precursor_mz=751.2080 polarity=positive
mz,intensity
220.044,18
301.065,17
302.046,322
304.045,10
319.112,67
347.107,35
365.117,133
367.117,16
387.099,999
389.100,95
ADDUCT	[2M+Na]+
NEUTRAL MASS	364.1093
FORMULA	C17H20N2O5S
PRECURSOR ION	C34H40N4NaO10S2+
SMILES	CC(C)(NC(=O)CCNS(=O)(=O)c1ccc2ccccc2c1)C(=O)O
INSTRUMENT	Bruker timsTOF Pro 2
COLLISION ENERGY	20/40/60 eV combined
CCS	271.6
